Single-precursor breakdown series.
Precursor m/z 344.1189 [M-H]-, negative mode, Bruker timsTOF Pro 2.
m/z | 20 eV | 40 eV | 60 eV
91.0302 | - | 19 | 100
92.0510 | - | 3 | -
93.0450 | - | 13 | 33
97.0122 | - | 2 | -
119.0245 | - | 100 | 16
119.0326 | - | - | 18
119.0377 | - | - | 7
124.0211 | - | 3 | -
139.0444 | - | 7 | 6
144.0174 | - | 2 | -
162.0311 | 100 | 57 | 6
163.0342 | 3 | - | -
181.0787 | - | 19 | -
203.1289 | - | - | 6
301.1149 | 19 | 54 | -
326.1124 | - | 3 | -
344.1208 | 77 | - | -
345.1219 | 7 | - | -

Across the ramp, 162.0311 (C7H4N3O2-) is the base peak at the low end and 91.0302 (C5H3N2-) at the high end.
Formula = C16H19N5O2S
Smiles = NC(=O)c1cccc(NC(=O)N2CCN(Cc3ccsc3)CC2)n1
